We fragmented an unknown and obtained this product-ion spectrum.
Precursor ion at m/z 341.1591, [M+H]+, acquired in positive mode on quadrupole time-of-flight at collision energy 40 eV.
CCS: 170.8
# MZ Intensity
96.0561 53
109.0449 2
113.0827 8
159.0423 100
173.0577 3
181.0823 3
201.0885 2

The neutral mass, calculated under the [M+H]+ assumption, is 341.1591 - 1.0073 = 340.1518 Da.
Formula: C16H19F3N4O, +2.1 ppm, RDBE 8 (one of 50 candidates at 10 ppm).
Reading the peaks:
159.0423 C8H6F3+, loss of C8H14N4O
113.0827 C4H9N4+, loss of C12H11F3O
96.0561 C4H6N3+, loss of C12H14F3NO
Structure: CCC(Cc1ccc(C(F)(F)F)cc1)C(=O)NC(C)c1nc[nH]n1 (C16H19F3N4O).
